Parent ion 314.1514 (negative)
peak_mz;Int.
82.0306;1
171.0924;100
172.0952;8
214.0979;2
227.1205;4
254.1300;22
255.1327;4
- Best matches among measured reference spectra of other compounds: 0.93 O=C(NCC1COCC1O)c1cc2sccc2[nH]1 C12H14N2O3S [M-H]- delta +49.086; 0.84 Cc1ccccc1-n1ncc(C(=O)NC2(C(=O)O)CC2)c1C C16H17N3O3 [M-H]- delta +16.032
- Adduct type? [M-H]-
- Formula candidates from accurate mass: C17H21N3O3 (+1.2 ppm), C14H22FN3O4 (-2.4 ppm), C11H22N7O2P (+4.5 ppm), C11H23F2N3O5 (-6.0 ppm), C10H26FN5OS2 (+7.6 ppm); 34 CHNOPSFCl formulas within 10 ppm
- Provide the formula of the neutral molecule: C17H21N3O3
- Assigned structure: n1c(C)cc(C)n1-c1ccc(C(=O)NCC2COCC2O)cc1
- Structure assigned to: rac-4-(3,5-dimethyl-1H-pyrazol-1-yl)-N-{[(3R,4R)-4-hydroxyoxolan-3-yl]methyl}benzamide
- Instrument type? Bruker timsTOF Pro 2
- Energy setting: 40 eV
- Collision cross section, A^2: 186.2
